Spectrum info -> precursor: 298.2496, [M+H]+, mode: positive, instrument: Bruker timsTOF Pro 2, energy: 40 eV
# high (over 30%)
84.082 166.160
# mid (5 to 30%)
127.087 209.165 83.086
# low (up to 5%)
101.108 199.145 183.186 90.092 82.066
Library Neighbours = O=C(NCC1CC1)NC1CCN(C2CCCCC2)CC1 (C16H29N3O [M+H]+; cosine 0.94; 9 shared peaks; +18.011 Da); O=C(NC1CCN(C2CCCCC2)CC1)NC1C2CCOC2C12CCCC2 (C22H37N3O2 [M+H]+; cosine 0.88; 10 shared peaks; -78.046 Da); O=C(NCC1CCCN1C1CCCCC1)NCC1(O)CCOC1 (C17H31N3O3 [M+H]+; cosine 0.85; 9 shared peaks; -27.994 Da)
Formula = C16H31N3O2
Diagnostic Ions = 84.082 = tetrahydropyridinium (piperidine type)
Smiles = CCC(CO)NC(=O)NC1CCCN(C2CCCCC2)C1
